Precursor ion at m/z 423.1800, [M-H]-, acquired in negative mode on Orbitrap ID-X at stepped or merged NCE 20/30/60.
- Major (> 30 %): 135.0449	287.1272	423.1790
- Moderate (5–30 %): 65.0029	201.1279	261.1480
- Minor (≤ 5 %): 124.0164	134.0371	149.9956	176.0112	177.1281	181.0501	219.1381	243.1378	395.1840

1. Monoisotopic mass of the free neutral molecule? 424.1886
2. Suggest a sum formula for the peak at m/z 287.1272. C17H19O4-
3. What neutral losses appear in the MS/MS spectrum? CO (carbon monoxide) to 395.1840
4. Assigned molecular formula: C25H28O6
5. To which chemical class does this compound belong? Flavans
6. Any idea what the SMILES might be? CC(C)=CCCC(C)=CCc1c(O)cc2c(c1O)C(=O)CC(c1ccc(O)c(O)c1)O2
7. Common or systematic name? Nymphaeol a
